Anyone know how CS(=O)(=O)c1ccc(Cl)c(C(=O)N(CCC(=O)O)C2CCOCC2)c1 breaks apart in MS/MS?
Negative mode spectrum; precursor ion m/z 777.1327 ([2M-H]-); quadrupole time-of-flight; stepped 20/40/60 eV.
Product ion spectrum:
strong (>30%): 388.063 [C16H19ClNO6S-]
medium (5-30%): 188.978 [C7H6ClO2S-] 316.042 [C13H15ClNO4S-]
weak (<5%): 352.085 [C16H18NO6S-]
